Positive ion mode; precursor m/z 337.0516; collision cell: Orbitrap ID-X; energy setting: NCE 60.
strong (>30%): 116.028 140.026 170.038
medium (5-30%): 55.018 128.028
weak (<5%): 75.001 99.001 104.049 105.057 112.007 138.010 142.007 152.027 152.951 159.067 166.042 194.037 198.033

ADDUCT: [M+H]+
FORMULA: C14H13ClN4O2S
SMILES: Cc1nnc(NC(=O)C2CC(=O)N(c3ccc(Cl)cc3)C2)s1
NAME: 1-(4-chlorophenyl)-N-(5-methyl-1,3,4-thiadiazol-2-yl)-5-oxo-3-pyrrolidinecarboxamide
